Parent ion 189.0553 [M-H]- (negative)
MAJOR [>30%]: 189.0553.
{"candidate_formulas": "C9H12F2S (-1.1 ppm), C11H10O3 (-2.2 ppm), C6H11ClN4O (+2.3 ppm), C5H11N4O2P (+3.2 ppm); 5 CHNOPSFCl formulas within 5 ppm", "formula": "C11H10O3", "instrument": "Orbitrap ID-X", "collision_energy": "20% (normalized)"}
